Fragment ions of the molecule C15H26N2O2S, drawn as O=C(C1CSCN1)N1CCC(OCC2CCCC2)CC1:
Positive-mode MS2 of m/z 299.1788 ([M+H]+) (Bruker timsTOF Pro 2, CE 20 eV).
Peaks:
> 84.0810 [145]
> 88.0217 [287]
> 170.0641 [26]
> 182.1548 [43]
> 184.1703 [460]
> 196.1704 [157]
> 199.0911 [103]
> 299.1793 [999]
CCS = 179.2
